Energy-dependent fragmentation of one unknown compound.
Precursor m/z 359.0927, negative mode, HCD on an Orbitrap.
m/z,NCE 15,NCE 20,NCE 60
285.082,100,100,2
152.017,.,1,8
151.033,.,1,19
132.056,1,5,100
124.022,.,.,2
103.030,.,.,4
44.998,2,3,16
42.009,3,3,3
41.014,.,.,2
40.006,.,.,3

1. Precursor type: [M+HCOO]-
2. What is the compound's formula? C14H14N6OS
3. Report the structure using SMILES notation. Cc1sc(-n2cnnn2)c(C(=O)NCc2ccccn2)c1C
